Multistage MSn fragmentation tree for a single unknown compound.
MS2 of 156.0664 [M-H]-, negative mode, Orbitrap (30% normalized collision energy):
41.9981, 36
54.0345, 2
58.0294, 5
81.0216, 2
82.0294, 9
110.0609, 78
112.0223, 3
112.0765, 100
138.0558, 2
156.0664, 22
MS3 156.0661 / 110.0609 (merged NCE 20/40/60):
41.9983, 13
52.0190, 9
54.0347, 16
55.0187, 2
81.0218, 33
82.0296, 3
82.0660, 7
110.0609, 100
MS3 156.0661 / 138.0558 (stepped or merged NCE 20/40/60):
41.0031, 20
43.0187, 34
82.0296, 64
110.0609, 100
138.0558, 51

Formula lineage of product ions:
C7H10NO3-, minus CH2O2 gives C6H8NO-
C7H10NO3-, minus H2O gives C7H8NO2-
Question: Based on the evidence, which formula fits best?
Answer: C7H11NO3
Question: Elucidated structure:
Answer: O=C(O)CCC1CCC(=O)N1
